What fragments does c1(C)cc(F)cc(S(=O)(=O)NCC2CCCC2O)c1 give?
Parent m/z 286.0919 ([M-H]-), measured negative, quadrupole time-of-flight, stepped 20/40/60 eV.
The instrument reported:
strong (>30%): 286.092 [C13H17FNO3S-] 188.019 [C7H7FNO2S-] 124.057
medium (5-30%): 173.008 [C7H6FO2S-] 109.047 [C7H6F-]
weak (<5%): 104.051 79.982 [H2NO2S-] 125.041 89.040
